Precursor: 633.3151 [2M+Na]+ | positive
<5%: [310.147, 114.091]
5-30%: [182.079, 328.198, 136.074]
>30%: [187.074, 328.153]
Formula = C17H23NO4
Precursor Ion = C34H46N2NaO8+
Rdbe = 7
Smiles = Cc1ccc(C)c(CC(=O)N(CC(=O)O)C2CCOCC2)c1
Instrument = Bruker timsTOF Pro 2
Collision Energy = 60 eV
Ccs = 241.3
